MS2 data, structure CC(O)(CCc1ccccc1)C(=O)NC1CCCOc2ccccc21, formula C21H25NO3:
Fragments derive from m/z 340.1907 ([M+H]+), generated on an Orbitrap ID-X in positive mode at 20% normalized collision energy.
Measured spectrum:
194.1178 (21), 176.1072 (19), 166.1228 (5), 149.0961 (16), 147.0804 (100), 91.0542 (10)
